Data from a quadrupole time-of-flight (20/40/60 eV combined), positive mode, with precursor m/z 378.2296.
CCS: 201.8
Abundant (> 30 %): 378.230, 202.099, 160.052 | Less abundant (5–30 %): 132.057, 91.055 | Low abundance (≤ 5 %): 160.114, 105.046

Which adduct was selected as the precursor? [M+H]+. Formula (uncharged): C22H27N5O. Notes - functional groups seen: amide, tertiary amine, benzene ring, pyridine, pyrrolidine, pyrazole. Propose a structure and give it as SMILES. C1C(NC(=O)c2cc3cnn(C(C)C)c3nc2C)CCN1Cc1ccccc1.
